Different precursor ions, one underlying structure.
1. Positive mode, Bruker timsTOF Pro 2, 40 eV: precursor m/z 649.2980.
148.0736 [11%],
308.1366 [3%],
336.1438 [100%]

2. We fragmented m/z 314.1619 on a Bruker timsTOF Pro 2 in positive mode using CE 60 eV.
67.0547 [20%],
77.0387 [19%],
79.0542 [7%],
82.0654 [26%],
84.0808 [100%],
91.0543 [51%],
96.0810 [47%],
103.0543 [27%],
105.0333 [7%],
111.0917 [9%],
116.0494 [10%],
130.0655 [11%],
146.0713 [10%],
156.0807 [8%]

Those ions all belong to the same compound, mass 313.1544 from 649.2980 as [2M+Na]+, 313.1546 from 314.1619 as [M+H]+.
Formula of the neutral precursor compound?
C16H19N5O2
Interpreted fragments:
from the [2M+Na]+ precursor, 336.1438 C16H19N5NaO2+, 148.0736 C7H11NNaO+
Proposed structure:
NC(=O)C1(NC(=O)Cn2cc(-c3ccccc3)nn2)CCCC1
Title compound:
1-[2-(4-phenyl-1H-1,2,3-triazol-1-yl)acetamido]cyclopentane-1-carboxamide
